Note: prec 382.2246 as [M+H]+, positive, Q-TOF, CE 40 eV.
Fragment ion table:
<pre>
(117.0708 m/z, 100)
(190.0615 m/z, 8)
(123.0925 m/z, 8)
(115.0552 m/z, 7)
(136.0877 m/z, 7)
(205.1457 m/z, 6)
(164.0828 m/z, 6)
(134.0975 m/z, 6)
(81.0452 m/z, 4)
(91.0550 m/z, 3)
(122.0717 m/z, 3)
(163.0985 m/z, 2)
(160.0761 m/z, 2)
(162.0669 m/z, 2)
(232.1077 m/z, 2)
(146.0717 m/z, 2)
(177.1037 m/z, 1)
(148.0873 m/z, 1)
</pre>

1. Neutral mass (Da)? 381.2165
2. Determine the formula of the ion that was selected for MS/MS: C21H28N5O2+
3. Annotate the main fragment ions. 190.0615 C9H8N3O2+; 123.0925 C7H11N2+; 117.0708 C9H9+
4. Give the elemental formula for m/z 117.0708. C9H9+
5. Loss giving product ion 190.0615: C12H20N2
6. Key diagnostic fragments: 91.0550 = benzyl/tropylium
7. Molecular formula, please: C21H27N5O2
8. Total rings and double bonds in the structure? 11
9. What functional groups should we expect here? lactam, urea, benzene ring, pyrazole
10. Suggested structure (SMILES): c1ccc2c(c1)CN(C(=O)NC1CCC(=O)NC1c1ccnn1C(C)C)C2C
